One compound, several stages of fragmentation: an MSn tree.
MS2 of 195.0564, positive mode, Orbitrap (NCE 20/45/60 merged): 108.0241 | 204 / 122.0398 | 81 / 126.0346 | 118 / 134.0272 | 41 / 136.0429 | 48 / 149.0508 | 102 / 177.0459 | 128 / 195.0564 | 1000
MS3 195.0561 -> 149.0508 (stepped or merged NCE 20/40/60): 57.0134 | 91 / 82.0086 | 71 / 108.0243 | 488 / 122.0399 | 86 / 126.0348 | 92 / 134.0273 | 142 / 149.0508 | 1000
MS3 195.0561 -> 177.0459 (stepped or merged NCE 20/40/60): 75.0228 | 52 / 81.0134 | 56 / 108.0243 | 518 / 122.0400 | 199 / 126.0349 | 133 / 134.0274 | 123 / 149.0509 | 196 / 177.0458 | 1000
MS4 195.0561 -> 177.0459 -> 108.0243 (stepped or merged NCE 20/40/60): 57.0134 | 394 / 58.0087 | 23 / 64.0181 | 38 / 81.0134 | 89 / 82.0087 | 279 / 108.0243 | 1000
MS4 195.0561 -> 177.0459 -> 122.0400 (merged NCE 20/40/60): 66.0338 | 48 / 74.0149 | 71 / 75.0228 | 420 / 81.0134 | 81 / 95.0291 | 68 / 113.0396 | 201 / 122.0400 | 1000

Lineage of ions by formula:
C9H8FN2O2+ -(CH2O2)-> C8H6FN2+
C9H8FN2O2+ -(H2O)-> C9H6FN2O+ -(C2HNO)-> C7H5FN+
{"adduct": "[M+H]+", "formula": "C9H7FN2O2", "smiles": "Cn1ncc2ccc(F)c(C(=O)O)c21"}
